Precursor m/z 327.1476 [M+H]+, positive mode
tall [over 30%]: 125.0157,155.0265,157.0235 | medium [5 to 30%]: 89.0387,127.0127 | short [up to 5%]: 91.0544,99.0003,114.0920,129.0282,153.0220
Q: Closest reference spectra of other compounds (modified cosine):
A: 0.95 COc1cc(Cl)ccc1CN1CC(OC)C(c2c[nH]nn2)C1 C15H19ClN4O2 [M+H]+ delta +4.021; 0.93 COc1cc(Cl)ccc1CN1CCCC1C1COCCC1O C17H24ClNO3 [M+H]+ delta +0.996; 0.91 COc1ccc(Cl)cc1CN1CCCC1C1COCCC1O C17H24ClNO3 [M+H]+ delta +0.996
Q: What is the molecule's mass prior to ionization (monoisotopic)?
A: 326.1397
Q: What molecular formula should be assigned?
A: C16H23ClN2O3
Q: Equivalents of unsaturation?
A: 6
Q: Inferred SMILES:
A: CNC(=O)C1(COC)CCCN1Cc1ccc(Cl)cc1OC
Q: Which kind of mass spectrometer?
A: Bruker timsTOF Pro 2
Q: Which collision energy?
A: 40 eV
Q: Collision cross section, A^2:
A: 174.5
